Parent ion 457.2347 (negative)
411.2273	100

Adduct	[M+HCOO]-
Formula	C24H32N2O4
Precursor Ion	C25H33N2O6-
Fragments	411.2273 C24H31N2O4-
Smiles	O=C(NC1CCC(Oc2ccc(C(=O)O)cc2)CC1)NC12CC3CC(CC(C3)C1)C2
Name	trans-AUCB
Instrument	Orbitrap ID-X
Collision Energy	NCE 20%
